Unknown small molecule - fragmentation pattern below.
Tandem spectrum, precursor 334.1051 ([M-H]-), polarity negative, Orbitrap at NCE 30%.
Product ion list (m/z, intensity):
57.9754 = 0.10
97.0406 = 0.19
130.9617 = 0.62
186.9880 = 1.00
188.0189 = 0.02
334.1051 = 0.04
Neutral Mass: 335.1126
Fragments: 186.9880 C5H5N3OS2-; 130.9617 C2HN3S2-
Formula: C16H21N3OS2
Rdbe: 8
Groups: amide; thioether; benzene ring
Smiles: C(Sc1nnc(NC(=O)CC)s1)c1ccc(C(C)(C)C)cc1
